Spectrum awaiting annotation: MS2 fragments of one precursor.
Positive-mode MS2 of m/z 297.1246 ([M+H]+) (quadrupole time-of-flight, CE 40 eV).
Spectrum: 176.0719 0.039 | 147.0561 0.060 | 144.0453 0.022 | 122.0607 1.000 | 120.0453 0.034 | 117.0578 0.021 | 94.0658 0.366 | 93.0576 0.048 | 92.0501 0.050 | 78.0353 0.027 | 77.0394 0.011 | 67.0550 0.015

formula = C17H16N2O3
smiles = COC(=O)c1ccc2c(c1)CN(C(=O)c1ccc(C)nc1)C2
